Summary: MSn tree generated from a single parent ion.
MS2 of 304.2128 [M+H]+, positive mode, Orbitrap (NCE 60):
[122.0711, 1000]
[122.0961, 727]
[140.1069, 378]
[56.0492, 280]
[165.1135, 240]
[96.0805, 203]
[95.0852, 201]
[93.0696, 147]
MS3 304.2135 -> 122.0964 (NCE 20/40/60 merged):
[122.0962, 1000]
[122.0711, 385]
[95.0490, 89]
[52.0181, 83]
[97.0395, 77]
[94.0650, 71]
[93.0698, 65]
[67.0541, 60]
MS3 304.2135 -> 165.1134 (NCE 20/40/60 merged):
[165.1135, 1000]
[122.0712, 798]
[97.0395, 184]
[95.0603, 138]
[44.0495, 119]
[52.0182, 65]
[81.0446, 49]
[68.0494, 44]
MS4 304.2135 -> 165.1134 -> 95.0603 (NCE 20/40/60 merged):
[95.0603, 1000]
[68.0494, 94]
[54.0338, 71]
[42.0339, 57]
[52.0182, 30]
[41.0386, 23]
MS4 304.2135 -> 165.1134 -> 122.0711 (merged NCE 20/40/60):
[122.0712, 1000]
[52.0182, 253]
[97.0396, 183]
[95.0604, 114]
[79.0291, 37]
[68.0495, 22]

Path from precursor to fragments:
C16H26N5O+ -(C8H14N4O)-> C8H12N+
C16H26N5O+ -(C8H13NO)-> C8H13N4+ -(C3H6N2)-> C5H7N2+
C16H26N5O+ -(C8H13NO)-> C8H13N4+ -(C2H5N)-> C6H8N3+
- Formula: C16H25N5O
- Structure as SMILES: O=C(CCC1CCNCC1)N1CCN(c2cnccn2)CC1
